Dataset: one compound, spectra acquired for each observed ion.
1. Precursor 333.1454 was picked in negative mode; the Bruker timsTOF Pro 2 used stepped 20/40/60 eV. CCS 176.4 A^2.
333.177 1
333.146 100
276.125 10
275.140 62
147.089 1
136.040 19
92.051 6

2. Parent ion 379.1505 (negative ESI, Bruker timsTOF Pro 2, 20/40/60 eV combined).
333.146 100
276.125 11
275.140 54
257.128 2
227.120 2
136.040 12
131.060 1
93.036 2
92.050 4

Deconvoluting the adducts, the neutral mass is 334.1527 from 333.1454 as [M-H]-; 334.1523 from 379.1505 as [M+HCOO]-.
{"formula": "C17H22N2O5", "fragments": "from the [M+HCOO]- precursor, 333.146 C17H21N2O5-; 276.125 C15H18NO4-; 275.140 C15H19N2O3-; 136.040 C7H6NO2-; 92.050 C6H6N-", "smiles": "NC(=O)COc1cccc(C(=O)N2CCOC3(CCCOC3)C2)c1"}
